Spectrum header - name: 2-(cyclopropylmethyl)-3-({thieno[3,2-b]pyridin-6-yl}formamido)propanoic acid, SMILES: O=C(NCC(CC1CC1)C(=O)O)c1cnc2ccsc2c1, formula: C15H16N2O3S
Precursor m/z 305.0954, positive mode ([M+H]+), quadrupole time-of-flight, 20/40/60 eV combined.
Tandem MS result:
305.0963 100
191.0286 52
164.0196 6
163.0337 6
162.0037 19
148.0225 3
135.0146 30
134.0067 17
CCS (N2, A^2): 176.3
